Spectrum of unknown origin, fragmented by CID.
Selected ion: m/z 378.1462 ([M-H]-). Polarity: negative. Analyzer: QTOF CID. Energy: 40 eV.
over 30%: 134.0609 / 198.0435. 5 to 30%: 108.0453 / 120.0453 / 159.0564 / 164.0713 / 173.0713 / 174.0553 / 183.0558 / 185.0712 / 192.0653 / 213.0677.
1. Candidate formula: C21H21N3O4
2. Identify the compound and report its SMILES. Cn1c(CCC(=O)Nc2ccc3c(c2)OCCCO3)nc2ccccc2c1=O
